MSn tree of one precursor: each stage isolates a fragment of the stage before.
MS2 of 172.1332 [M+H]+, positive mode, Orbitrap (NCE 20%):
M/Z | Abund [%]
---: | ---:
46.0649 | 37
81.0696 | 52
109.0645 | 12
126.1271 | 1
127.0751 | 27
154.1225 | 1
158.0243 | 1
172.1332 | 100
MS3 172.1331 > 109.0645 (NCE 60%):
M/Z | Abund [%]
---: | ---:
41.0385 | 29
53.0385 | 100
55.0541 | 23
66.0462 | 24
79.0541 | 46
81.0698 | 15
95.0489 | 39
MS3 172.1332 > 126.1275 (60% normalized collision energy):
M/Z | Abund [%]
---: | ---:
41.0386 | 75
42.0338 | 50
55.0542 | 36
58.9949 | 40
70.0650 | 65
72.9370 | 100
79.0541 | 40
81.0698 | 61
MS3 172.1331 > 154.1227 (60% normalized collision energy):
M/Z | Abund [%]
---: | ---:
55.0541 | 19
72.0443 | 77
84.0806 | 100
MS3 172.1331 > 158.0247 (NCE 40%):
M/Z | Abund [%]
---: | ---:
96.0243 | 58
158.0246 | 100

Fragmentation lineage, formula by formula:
C9H18NO2+ -(C2H9NO)-> C7H9O+
C9H18NO2+ -(CH2O2)-> C8H16N+
C9H18NO2+ -(H2O)-> C9H16NO+
FORMULA: C9H17NO2
SMILES: CN(C)C1CCCC(C(=O)O)C1
